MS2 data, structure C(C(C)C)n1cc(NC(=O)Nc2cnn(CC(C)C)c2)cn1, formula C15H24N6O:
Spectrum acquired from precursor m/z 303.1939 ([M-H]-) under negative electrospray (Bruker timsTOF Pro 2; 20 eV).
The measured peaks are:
strong (>30%): 164.0832
medium (5-30%): 138.1046 137.0715 107.0119 108.0201 303.1916
CCS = 188.1
